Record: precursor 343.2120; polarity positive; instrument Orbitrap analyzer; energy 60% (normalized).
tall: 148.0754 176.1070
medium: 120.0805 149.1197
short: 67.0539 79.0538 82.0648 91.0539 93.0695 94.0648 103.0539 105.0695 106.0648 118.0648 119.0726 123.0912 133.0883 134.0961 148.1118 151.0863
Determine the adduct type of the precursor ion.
[M+H]+
Neutral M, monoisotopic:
342.2056
Looking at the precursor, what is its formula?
C19H27N4O2+
Peak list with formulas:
176.1070 C11H14NO+, 149.1197 C10H15N+, 148.1118 C10H14N+, 148.0754 C9H10NO+, 120.0805 C8H10N+
What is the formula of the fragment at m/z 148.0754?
C9H10NO+
Which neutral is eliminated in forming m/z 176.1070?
C8H13N3O
Elemental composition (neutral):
C19H26N4O2
RDBE:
9
Q: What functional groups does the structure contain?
amide, aniline nitrogen, benzene ring, piperidine
Q: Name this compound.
3-{1-[4-(DIETHYLAMINO)BENZOYL]PIPERIDIN-4-YL}-1,2-OXAZOL-5-AMINE
Give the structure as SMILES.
o1nc(C2CCN(C(=O)c3ccc(N(CC)CC)cc3)CC2)cc1N
